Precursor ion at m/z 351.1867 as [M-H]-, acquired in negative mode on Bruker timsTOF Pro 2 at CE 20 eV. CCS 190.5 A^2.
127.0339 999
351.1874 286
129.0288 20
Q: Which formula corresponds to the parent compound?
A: C17H28N4O2S
Q: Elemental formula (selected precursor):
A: C17H27N4O2S-
Q: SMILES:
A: CCN(CC)C(=O)C1(NC(=O)Nc2nc(C)c(C)s2)CCCCC1
Q: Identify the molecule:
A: 1-{[(4,5-dimethyl-1,3-thiazol-2-yl)carbamoyl]amino}-N,N-diethylcyclohexane-1-carboxamide
